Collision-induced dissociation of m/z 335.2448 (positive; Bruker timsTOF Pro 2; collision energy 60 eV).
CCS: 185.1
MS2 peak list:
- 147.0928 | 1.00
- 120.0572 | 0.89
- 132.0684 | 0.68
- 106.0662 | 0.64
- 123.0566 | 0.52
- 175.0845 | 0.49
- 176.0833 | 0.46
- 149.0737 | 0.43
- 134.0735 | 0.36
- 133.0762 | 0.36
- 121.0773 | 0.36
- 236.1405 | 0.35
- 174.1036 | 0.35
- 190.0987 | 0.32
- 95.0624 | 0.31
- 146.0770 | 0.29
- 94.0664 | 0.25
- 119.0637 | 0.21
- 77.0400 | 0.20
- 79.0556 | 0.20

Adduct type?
[M+H]+
Suggest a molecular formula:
C18H30N4O2
Identify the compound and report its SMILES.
CC1CCCCN1CCNC(=O)c1cn(C)nc1C1CCOCC1
